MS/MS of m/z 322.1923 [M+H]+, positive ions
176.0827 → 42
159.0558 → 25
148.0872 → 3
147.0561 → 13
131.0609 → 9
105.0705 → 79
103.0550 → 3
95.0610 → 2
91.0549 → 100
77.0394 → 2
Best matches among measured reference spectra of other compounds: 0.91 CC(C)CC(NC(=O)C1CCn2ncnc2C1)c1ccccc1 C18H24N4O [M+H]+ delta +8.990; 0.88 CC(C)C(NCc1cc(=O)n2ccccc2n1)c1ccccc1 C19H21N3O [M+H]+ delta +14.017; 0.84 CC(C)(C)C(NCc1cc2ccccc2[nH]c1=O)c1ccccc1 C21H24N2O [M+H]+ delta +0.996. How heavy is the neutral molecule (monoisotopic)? 321.1841. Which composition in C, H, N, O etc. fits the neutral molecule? C20H23N3O. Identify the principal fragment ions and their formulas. 176.0827 C9H10N3O+, 159.0558 C9H7N2O+, 148.0872 C8H10N3+, 147.0561 C8H7N2O+, 131.0609 C8H7N2+, 105.0705 C8H9+, 103.0550 C8H7+, 91.0549 C7H7+. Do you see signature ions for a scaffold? 91.0549 = benzyl/tropylium; 77.0394 = phenyl. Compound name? 2-{[(2,2-dimethyl-1-phenylpropyl)amino]methyl}-4H-pyrido[1,2-a]pyrimidin-4-one. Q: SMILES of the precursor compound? c12ccccn1c(=O)cc(CNC(c1ccccc1)C(C)(C)C)n2. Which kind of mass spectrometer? Bruker timsTOF Pro 2. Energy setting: 40 eV. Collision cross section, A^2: 178.7.
